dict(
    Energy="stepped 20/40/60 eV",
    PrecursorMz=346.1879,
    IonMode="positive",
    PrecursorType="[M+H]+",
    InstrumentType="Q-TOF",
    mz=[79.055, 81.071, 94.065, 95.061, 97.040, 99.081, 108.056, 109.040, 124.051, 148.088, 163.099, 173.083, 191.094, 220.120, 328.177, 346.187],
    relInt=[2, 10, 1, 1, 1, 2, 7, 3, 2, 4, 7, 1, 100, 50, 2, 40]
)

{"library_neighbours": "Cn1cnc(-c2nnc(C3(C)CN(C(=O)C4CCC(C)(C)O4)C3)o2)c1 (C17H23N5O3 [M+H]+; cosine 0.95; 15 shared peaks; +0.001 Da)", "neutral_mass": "345.1801", "formula": "C17H23N5O3", "name": "2-[1-(5-ethyloxolane-2-carbonyl)-3-methylazetidin-3-yl]-5-(1-methyl-1H-imidazol-4-yl)-1,3,4-oxadiazole", "smiles": "CCC1CCC(C(=O)N2CC(C)(c3nnc(-c4cn(C)cn4)o3)C2)O1"}
